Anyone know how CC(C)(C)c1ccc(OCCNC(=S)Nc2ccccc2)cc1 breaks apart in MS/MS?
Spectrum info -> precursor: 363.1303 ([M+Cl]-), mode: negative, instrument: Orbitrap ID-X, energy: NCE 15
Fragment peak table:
117.045:27 149.097:27[C10H13O-] 177.049:48[C9H9N2S-] 327.153:100[C19H23N2OS-] 363.130:17
